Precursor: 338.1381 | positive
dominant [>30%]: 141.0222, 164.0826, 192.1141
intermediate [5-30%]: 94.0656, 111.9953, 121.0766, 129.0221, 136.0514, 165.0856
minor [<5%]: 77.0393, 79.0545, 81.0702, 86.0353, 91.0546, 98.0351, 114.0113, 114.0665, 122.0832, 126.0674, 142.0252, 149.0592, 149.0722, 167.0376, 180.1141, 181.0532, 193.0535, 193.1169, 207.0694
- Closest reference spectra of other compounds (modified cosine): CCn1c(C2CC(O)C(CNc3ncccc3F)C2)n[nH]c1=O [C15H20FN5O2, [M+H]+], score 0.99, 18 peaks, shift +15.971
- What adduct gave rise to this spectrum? [M+H]+
- Calculate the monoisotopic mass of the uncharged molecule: 337.1306
- Deduce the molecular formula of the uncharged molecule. C15H20ClN5O2
- Assigned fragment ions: 164.0826 C8H10N3O+, 141.0222 C6H6ClN2+, 129.0221 C5H6ClN2+, 121.0766 C7H9N2+, 111.9953 C5H3ClN+
- In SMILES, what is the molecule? CCn1c(C2CC(O)C(CNc3ccc(Cl)cn3)C2)n[nH]c1=O
- Which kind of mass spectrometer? Bruker timsTOF Pro 2
- Energy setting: 40 eV
- CCS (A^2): 185.0
